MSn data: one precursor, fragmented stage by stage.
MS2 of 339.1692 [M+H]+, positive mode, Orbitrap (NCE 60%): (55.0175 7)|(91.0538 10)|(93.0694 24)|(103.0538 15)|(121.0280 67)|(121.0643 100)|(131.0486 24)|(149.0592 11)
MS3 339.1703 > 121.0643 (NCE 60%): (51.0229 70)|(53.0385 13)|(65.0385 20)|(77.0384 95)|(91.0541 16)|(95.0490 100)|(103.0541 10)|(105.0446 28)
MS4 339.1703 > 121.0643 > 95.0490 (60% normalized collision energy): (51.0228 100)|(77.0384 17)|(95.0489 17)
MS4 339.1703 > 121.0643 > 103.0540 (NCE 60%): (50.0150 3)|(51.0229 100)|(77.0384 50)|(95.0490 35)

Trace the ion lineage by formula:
C20H23N2O3+ -(C12H14N2O2)-> C8H9O+ -(C2H2)-> C6H7O+
C20H23N2O3+ -(C12H14N2O2)-> C8H9O+ -(H2O)-> C8H7+
Formula: C20H22N2O3
Smiles: CCOc1ccccc1C(=O)Nc1cccc(NC(=O)C2CC2)c1C
